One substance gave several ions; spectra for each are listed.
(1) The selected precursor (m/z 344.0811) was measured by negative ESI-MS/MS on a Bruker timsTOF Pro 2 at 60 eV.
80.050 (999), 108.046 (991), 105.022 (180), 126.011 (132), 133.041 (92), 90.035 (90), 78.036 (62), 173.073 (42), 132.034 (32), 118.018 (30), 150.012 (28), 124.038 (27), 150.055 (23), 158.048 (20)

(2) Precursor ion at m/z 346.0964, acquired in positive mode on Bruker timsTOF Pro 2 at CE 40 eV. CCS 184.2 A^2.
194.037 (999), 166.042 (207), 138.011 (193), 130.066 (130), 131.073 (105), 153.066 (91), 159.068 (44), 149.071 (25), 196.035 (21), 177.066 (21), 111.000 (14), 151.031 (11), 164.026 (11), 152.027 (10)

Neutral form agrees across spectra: 345.0884 from 344.0811 as [M-H]-, 345.0891 from 346.0964 as [M+H]+.
1. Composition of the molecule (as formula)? C17H16ClN3O3
2. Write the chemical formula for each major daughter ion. from the [M+H]+ precursor, 194.037 C10H9ClNO+, 166.042 C9H9ClN+, 138.011 C7H5ClN+, 131.073 C9H9N+, 130.066 C9H8N+
3. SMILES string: Cn1ccc(C(=O)NC2CC(=O)N(c3ccccc3Cl)C2)cc1=O
4. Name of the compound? N-[1-(2-chlorophenyl)-5-oxopyrrolidin-3-yl]-1-methyl-2-oxo-1,2-dihydropyridine-4-carboxamide
